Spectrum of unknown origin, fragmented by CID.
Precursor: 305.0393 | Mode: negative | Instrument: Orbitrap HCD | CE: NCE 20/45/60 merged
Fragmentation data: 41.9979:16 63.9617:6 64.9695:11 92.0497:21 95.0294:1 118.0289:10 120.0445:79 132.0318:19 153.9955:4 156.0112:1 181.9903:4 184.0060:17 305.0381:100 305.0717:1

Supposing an [M-H]- ion, M works out to 305.0393 + 1.0073 = 306.0466 Da.
We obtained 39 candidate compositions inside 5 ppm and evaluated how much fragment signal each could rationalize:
C8H12FN6O2PS +0.5 ppm, 89%
C17H10N2O2S +0.9 ppm, 88%
C14H11FN2O3S -2.8 ppm, 100%
C9H14N4O4S2 +3.0 ppm, 99%
C6H13ClF2N6O2S -3.8 ppm, 87%
Discriminating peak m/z 95.0294: C14H11FN2O3S explains as C6H4F-; C9H14N4O4S2 has no candidate.
Chosen: C14H11FN2O3S. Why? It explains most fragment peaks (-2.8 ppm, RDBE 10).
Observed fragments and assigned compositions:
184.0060 C7H6NO3S-, loss of C7H4FN
181.9903 C7H4NO3S-, loss of C7H6FN
132.0318 C7H4N2O-, loss of C7H6FO2S
120.0445 C7H6NO-, loss of C7H4FNO2S
118.0289 C7H4NO-, loss of C7H6FNO2S
92.0497 C6H6N-, loss of C8H4FNO3S
64.9695 HO2S-, loss of C14H9FN2O
63.9617 O2S-, loss of C14H10FN2O
41.9979 CNO-, loss of C13H10FNO2S; cyanate
Rough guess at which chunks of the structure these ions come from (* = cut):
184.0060 *C(=O)Nc1ccccc1S(*)(=O)=O
181.9903 *C(=O)Nc1ccccc1S(*)(=O)=O
120.0445 *C(=O)Nc1ccccc1*
118.0289 *C(=O)Nc1ccccc1*
We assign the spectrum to 2-[(4-fluorophenyl)methyl]-3,4-dihydro-2H-1lambda6,2,4-benzothiadiazine-1,1,3-trione, formula C14H11FN2O3S, SMILES O=C1Nc2ccccc2S(=O)(=O)N1Cc1ccc(F)cc1.
Be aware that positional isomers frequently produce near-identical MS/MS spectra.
